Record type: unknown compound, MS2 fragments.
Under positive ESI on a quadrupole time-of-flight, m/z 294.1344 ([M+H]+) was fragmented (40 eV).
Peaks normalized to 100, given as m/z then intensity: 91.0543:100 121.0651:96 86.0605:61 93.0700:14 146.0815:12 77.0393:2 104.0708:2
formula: C15H19NO5
groups: carboxylic acid, amide, methoxy, benzene ring, morpholine
smiles: COc1ccccc1CC(=O)N1CCOCC1CC(=O)O
